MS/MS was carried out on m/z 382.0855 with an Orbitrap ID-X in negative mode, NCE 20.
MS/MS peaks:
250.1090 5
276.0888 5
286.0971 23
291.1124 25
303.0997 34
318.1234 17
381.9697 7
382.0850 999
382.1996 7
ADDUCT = [M-H]-
NEUTRAL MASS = 383.0940
FORMULA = C19H17N3O4S
CLASS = Quinolines and derivatives / Quinolones and derivatives
NAME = NI-57
SMILES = COc1cc(C#N)ccc1S(=O)(=O)Nc1ccc2c(c1)cc(C)c(=O)n2C
